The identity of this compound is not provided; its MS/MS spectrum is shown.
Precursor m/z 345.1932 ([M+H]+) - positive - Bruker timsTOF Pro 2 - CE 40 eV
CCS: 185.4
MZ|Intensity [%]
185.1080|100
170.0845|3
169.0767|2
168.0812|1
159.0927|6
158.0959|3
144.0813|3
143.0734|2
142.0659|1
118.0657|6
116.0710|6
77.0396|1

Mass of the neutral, [M+H]+ basis: 345.1932 - 1.0073 = 344.1859 Da
41 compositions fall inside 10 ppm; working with C18H24N4O3 (+3.1 ppm; RDBE 9).
With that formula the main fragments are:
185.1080 C12H13N2+, loss of C6H12N2O3
159.0927 C10H11N2+, loss of C8H14N2O3
116.0710 C5H10NO2+, loss of C13H15N3O
Structural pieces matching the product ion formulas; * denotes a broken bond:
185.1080 *C(C)c1cnn(-c2ccccc2)c1C
159.0927 *c1cnn(-c2ccccc2)c1C
116.0710 *C(C)(C)NC(=O)OC
ID: COC(=O)NC(C)(C)C(=O)NC(C)c1cnn(-c2ccccc2)c1C  FORMULA: C18H24N4O3
